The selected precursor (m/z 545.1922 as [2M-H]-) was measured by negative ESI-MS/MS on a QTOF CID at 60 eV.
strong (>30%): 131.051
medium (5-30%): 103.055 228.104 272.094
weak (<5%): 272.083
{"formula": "C15H15NO4", "groups": "carboxylic acid, amide, benzene ring, pyrrolidine, furan", "smiles": "Cc1c(C(=O)N2CCC(C(=O)O)C2)oc2ccccc12"}
